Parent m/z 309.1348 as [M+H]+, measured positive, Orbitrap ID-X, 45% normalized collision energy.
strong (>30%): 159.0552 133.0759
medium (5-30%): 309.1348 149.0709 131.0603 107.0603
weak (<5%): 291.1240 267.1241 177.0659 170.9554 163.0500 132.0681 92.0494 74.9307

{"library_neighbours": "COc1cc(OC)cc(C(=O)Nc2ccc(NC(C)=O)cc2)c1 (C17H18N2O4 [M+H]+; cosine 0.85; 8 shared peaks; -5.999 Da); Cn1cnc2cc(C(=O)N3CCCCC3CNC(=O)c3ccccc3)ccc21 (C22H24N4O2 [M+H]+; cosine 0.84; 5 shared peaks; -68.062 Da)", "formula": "C17H16N4O2", "fragments": "177.0659 C9H9N2O2+; 159.0552 C9H7N2O+; 149.0709 C8H9N2O+; 133.0759 C8H9N2+; 132.0681 C8H8N2+; 131.0603 C8H7N2+; 107.0603 C6H7N2+; 92.0494 C6H6N+", "rdbe": "12", "smiles": "CC(=O)Nc1ccc(NC(=O)c2cccc3ncn(C)c23)cc1"}
